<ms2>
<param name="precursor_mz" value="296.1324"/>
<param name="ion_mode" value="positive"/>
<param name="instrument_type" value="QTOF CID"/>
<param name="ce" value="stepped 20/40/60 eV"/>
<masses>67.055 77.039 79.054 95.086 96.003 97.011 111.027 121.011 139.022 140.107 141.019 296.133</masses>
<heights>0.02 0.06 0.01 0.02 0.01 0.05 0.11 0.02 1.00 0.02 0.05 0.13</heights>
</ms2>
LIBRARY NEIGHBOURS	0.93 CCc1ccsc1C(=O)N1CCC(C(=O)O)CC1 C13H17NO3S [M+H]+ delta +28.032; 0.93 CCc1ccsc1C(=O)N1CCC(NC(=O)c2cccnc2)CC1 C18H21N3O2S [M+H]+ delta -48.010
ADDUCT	[M+H]+
NEUTRAL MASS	295.1242
FORMULA	C15H21NO3S
FRAGMENTS	139.022 C7H7OS+; 111.027 C6H7S+; 97.011 C5H5S+; 77.039 C6H5+
SMILES	CCc1ccsc1C(=O)N1CCCC(CCC(=O)O)C1
